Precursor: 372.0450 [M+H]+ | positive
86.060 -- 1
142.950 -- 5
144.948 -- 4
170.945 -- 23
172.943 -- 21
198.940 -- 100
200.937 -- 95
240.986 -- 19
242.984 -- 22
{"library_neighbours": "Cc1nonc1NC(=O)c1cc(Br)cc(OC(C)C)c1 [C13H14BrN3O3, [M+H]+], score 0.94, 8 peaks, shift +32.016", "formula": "C15H18BrNO5", "smiles": "CC(C)Oc1cc(Br)cc(C(=O)N2CCOCC2C(=O)O)c1", "instrument": "Bruker timsTOF Pro 2", "collision_energy": "40 eV", "ccs": "181.4"}
